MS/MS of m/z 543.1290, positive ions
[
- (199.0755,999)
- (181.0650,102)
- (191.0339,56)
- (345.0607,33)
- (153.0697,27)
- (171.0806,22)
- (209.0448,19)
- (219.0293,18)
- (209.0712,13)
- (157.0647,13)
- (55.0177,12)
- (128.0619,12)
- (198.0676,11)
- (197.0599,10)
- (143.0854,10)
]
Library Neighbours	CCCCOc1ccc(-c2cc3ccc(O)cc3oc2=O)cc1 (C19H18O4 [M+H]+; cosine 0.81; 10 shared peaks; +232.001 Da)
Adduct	[M+H]+
Candidate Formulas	C30H22O10 (+0.8 ppm), C19H15F5N10O4 (+3.6 ppm), C11H25ClF6N10O2S2 (+3.9 ppm), C19H23F5N6O3S2 (+4.4 ppm), C23H27FN2O8S2 (+4.5 ppm); 337 CHNOPSFCl formulas within 5 ppm
Formula	C30H22O10
Fragments	345.0607 C17H13O8+, 199.0755 C13H11O2+, 191.0339 C10H7O4+, 181.0650 C13H9O+
Rdbe	20
Class	Linear 1,3-diarylpropanoids / Chalcones and dihydrochalcones
Smiles	O=C(c1c(O)cc(O)cc1O)C(c1coc2cc(O)cc(O)c2c1=O)C(c1ccc(O)cc1)c1ccc(O)cc1
Name	Chamaechromone
Main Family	Thymelaeaceae
Instrument	Orbitrap ID-X
Collision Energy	NCE 15/20/60 merged
